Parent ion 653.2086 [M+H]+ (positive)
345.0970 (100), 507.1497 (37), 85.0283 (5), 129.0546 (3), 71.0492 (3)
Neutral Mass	652.2003
Formula	C30H36O16
Fragments	507.1497 C24H27O12+; 345.0970 C18H17O7+; 85.0283 C4H5O2+
Rdbe	13
Class	Flavonoid glycosides
Groups	phenol; alcohol; methoxy; glycoside; benzene ring
Smiles	COc1cc(-c2cc(=O)c3c(O)cc(OC4OC(COC5OC(C)C(O)C(O)C5O)C(O)C(O)C4O)cc3o2)cc(OC)c1OC
Instrument	Orbitrap ID-X
Collision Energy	NCE 20
